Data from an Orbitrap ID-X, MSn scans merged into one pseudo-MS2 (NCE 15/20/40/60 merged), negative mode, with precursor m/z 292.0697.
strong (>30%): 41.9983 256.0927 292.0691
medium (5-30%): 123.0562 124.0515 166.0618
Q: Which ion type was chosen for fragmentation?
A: [M+Cl]-
Q: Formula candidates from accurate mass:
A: C11H16FN3OS (+1.9 ppm), C10H15N3O5 (-3.4 ppm), C10H18ClF2NO2 (+3.4 ppm), C9H21FNO2PS (-4.5 ppm); 8 CHNOPSFCl formulas within 5 ppm
Q: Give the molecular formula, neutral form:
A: C10H15N3O5
Q: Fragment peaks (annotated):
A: 256.0927 C10H14N3O5-, 166.0618 C7H8N3O2-, 124.0515 C5H6N3O-, 123.0562 C6H7N2O-, 41.9983 CNO-
Q: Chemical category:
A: Nucleosides, nucleotides, and analogues / Pyrimidine nucleosides
Q: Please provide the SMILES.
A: c1(=O)nc(N)c(C)cn1C1OC(CO)C(O)C1O
Q: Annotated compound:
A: 5-Methylcytidine
